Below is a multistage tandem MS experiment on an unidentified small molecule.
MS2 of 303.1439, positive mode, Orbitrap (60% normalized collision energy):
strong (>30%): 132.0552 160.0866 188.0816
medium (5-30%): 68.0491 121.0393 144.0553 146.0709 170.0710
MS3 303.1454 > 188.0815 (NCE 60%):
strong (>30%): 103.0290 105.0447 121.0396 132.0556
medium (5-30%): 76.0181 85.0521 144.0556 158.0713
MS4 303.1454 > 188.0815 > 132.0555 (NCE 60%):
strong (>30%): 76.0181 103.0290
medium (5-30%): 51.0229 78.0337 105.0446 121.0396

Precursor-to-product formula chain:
C15H19N4O3+ -(C5H9NO2)-> C10H10N3O+ -(C3H4O)-> C7H6N3+
Adduct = [M+H]+
Formula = C15H18N4O3
Smiles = N#Cc1ccnc(N2CCOC(C(=O)N3CCOCC3)C2)c1
Name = 2-[2-(morpholine-4-carbonyl)morpholin-4-yl]pyridine-4-carbonitrile
